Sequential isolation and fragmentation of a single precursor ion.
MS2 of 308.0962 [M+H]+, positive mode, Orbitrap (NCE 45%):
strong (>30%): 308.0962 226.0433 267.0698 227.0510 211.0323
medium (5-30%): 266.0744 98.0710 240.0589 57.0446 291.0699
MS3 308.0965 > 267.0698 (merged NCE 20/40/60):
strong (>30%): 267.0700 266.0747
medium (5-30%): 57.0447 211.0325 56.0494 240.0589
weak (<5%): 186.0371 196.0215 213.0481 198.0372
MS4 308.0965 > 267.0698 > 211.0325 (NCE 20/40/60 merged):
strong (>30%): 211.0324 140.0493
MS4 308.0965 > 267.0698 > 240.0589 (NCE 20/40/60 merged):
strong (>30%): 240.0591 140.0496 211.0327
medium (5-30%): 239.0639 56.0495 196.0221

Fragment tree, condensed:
C16H14N5S+ -(C2H3N)-> C14H11N4S+ -(C2H4N2)-> C12H7N2S+
C16H14N5S+ -(C2H3N)-> C14H11N4S+ -(CHN)-> C13H10N3S+
{"formula": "C16H13N5S", "smiles": "c1(-c2ccccc2)csc2ncnc(-n3nc(C)cc3N)c12"}
